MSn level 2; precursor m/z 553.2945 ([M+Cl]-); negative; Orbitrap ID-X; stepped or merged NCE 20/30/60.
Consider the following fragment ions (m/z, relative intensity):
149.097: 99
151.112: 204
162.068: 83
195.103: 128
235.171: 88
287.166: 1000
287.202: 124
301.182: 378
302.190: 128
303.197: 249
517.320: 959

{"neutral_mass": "518.3244", "precursor_ion": "C30H46ClO7-", "fragments": "517.320 C30H45O7-, 303.197 C19H27O3-, 302.190 C19H26O3-, 301.182 C19H25O3-, 287.202 C19H27O2-, 287.166 C18H23O3-, 195.103 C11H15O3-, 151.112 C10H15O-", "neutral_losses": "ClH (hydrogen chloride) to 517.320", "formula": "C30H46O7", "rdbe": "8", "class": "Prenol lipids", "np_class": "Terpenoids > Triterpenoids > Lanostane, Tirucallane and Euphane triterpenoids", "groups": "carboxylic acid, ketone, alcohol, steroid-type tetracycle", "smiles": "OC(=O)C(C)CC(=O)CC(C)C1CC(O)C2(C)C3=C(C(=O)CC12C)C1(C)CCC(O)C(C)(C)C1CC3O", "name": "Ganoderic Acid C2"}
